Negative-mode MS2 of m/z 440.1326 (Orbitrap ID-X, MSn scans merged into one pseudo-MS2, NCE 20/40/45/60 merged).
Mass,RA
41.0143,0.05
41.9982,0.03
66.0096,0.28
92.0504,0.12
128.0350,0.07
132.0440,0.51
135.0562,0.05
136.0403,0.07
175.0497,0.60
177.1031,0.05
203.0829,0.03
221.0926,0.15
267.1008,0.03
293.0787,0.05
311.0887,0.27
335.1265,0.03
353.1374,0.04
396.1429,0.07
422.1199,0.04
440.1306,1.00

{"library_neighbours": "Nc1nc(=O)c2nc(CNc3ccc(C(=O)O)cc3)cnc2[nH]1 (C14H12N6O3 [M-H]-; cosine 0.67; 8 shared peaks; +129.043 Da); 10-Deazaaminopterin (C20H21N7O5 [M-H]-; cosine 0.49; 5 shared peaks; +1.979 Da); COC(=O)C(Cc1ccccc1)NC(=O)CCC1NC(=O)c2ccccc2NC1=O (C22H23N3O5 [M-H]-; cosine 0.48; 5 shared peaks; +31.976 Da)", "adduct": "[M-H]-", "formula": "C19H19N7O6", "class": "Amino acids, peptides, and analogues", "np_class": "Alkaloids / Pseudoalkaloids", "smiles": "c12ncc(CNc3ccc(C(=O)NC(CCC(=O)O)C(=O)O)cc3)nc1c(=O)nc(N)[nH]2", "name": "2-((4-((2-Amino-4-Oxo-1H-Pteridin-6-Yl)Methylamino)Benzoyl)Amino)Pentanedioic Acid"}
